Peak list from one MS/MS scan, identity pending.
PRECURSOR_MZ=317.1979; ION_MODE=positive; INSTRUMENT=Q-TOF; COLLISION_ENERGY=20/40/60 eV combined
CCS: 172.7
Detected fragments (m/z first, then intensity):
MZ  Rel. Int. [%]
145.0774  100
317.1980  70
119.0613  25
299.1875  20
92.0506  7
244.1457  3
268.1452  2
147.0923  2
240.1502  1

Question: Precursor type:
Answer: [M+H]+
Question: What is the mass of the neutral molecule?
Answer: 316.1899
Question: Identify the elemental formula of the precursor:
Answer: C17H25N4O2+
Question: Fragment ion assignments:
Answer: 299.1875 C17H23N4O+, 145.0774 C9H9N2+, 119.0613 C7H7N2+, 92.0506 C6H6N+
Question: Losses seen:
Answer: H2O (water) to 299.1875
Question: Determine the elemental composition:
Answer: C17H24N4O2
Question: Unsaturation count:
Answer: 8
Question: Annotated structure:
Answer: CNC(=O)CC1(O)CCCN(Cc2cn3cccc(C)c3n2)C1
Question: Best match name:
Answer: 2-[3-hydroxy-1-({8-methylimidazo[1,2-a]pyridin-2-yl}methyl)piperidin-3-yl]-N-methylacetamide
